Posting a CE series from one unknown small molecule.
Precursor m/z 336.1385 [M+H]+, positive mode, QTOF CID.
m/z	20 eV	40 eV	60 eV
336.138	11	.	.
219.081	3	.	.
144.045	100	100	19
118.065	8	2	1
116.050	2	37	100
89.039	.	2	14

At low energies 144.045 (C9H6NO+) dominates the spectrum; 116.050 (C8H6N+) does so at high energies.
Question: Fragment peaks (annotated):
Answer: 144.045 C9H6NO+; 116.050 C8H6N+
Question: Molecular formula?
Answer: C16H21N3O3S
Question: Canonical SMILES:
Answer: CS(=O)(=O)N1CCC(CNC(=O)c2cccc3cc[nH]c23)CC1
